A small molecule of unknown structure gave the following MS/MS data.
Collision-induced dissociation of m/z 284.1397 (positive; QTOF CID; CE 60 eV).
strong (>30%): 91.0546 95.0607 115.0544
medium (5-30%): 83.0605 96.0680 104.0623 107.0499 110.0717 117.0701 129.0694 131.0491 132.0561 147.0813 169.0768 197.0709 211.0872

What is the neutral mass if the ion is [M+H-NH3]+? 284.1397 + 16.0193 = 300.1590 Da.
10 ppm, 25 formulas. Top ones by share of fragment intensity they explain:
C16H20N4O2 +1.2 ppm, 100%
C11H21ClN8 +4.0 ppm, 96%
C9H17FN10O +6.3 ppm, 100%
Parsimony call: C16H20N4O2 (+1.2 ppm, RDBE 9) beats C9H17FN10O, which covers the fragments equally but needs more heteroatom kinds.
Going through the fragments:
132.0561 C7H6N3+, loss of C9H12O2
117.0701 C9H9+, loss of C7H9N3O2
115.0544 C9H7+, loss of C7H11N3O2
110.0717 C5H8N3+, loss of C11H10O2
95.0607 C5H7N2+, loss of C11H11NO2
91.0546 C7H7+, loss of C9H11N3O2; benzyl/tropylium
83.0605 C4H7N2+, loss of C12H11NO2
Give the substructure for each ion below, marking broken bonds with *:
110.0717 *NCc1cnn(C)c1
95.0607 *Cc1cnn(C)c1
83.0605 *c1cnn(C)c1
Structure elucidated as c1ccc(OC)c2c1C(N)(C(=O)NCc1cnn(C)c1)CC2; its formula is C16H20N4O2.
